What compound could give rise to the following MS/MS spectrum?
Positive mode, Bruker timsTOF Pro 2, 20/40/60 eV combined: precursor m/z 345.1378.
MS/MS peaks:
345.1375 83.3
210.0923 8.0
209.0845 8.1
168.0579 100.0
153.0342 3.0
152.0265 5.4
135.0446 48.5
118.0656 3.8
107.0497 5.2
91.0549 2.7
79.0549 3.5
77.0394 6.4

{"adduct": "[M+H]+", "formula": "C19H21ClN2O2", "smiles": "Cc1ccc(Cl)cc1N1CCN(Cc2cccc(C(=O)O)c2)CC1"}
